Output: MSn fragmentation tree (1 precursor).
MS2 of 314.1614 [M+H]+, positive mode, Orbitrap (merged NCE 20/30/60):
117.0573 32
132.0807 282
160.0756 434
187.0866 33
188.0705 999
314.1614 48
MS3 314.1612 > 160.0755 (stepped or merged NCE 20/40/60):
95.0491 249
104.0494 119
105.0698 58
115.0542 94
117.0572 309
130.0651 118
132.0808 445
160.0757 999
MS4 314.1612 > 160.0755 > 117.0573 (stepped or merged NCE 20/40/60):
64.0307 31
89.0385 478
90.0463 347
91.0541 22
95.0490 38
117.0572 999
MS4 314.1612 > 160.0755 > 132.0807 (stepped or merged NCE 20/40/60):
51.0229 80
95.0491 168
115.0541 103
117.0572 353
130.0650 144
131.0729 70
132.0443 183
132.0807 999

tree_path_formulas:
C16H20N5O2+ -(C6H10N4O)-> C10H10NO+ -(C2H3O)-> C8H7N+
C16H20N5O2+ -(C6H10N4O)-> C10H10NO+ -(CO)-> C9H10N+
{"formula": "C16H19N5O2", "smiles": "C1CCC(=O)N1c1ccccc1C(=O)NC(C)c1nncn1C"}
